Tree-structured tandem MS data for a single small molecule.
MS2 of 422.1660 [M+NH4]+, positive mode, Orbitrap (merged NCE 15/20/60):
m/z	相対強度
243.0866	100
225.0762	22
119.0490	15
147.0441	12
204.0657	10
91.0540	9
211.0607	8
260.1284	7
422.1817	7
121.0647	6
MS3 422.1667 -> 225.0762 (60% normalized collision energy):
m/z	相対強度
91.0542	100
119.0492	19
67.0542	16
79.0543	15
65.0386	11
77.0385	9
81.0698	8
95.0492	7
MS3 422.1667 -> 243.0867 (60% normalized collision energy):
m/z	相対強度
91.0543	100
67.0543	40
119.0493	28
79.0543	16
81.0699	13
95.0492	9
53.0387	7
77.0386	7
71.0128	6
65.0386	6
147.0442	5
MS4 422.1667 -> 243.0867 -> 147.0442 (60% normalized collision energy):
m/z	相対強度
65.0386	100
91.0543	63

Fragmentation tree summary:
C17H28NO11+ -(C6H15NO6)-> C11H13O5+
C17H28NO11+ -(C6H13NO5)-> C11H15O6+ -(C2H8O4)-> C9H7O2+
- What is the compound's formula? C17H24O11
- Chemical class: Terpene glycosides
- NP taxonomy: Terpenoids; Monoterpenoids
- Tentative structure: C1CC2C(C(=O)OC)=COC(OC3OC(CO)C(O)C(O)C3O)C2C1C(=O)O
- Title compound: 11-Methylforsythide
- What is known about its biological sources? Forsythia europaea
